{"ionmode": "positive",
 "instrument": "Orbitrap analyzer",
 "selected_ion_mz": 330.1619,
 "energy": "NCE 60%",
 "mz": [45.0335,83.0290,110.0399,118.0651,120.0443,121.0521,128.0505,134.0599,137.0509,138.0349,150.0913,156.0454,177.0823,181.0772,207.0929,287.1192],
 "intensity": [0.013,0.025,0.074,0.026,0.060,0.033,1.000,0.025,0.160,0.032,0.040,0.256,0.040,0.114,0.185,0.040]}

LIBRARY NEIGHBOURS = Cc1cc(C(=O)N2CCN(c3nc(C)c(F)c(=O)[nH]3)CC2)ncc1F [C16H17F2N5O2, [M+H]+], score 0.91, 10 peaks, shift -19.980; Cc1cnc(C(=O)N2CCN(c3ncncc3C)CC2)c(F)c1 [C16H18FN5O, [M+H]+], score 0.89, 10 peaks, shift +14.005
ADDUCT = [M+H]+
CANDIDATE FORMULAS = C19H24NO2P (+0.5 ppm), C18H20FN3O2 (+2.0 ppm), C8H18F3N9O2 (+3.2 ppm), C18H23N3OS (-4.7 ppm); 22 CHNOPSFCl formulas within 5 ppm
FORMULA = C18H20FN3O2
SMILES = COc1ccccc1N1CCN(C(=O)c2ccc(F)c(C)n2)CC1
